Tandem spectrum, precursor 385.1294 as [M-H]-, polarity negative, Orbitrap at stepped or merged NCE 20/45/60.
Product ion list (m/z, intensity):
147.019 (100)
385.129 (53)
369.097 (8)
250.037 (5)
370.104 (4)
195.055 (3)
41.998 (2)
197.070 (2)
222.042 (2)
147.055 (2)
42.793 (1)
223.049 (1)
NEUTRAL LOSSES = CH3 (a methyl radical) to 370.104
FORMULA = C22H18N4O3
SMILES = CN(C)c1ccc(NC(=O)c2cccc(N3C(=O)c4cccnc4C3=O)c2)cc1
